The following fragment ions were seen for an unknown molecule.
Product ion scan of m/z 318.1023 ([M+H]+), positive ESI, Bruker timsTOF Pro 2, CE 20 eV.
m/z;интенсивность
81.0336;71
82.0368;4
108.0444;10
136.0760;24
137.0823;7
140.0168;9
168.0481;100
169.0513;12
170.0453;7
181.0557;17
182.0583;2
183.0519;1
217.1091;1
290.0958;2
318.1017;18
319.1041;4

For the [M+H]+ case the neutral comes to 318.1023 - 1.0073 = 317.0950 Da.
Of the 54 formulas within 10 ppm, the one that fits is C14H15N5O2S (+1.2 ppm, RDBE 10).
What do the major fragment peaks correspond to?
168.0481 C8H10NOS+, loss of C6H6N4O
140.0168 C6H6NOS+, loss of C8H10N4O
136.0760 C8H10NO+, loss of C6H6N4OS
108.0444 C6H6NO+, loss of C8H10N4OS
81.0336 C5H5O+, loss of C9H11N5OS
With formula C14H15N5O2S, the structure that explains the spectrum is CCOc1ccc(CSc2nnnn2Cc2ccco2)nc1.
